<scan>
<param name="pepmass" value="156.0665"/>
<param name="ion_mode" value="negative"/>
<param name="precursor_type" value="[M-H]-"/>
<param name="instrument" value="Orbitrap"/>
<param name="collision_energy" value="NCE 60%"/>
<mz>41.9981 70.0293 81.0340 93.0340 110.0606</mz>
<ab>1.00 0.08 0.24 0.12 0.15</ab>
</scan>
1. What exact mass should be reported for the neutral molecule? 157.0739
2. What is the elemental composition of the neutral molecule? C7H11NO3
3. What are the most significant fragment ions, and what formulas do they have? 110.0606 C6H8NO-, 93.0340 C6H5O-, 81.0340 C5H5O-, 70.0293 C3H4NO-, 41.9981 CNO-
4. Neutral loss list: CH2O2 (formic acid (or H2O + CO)) to 110.0606
5. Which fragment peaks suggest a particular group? 41.9981 = cyanate
6. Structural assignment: O=C(O)CC1CCC(=O)NC1
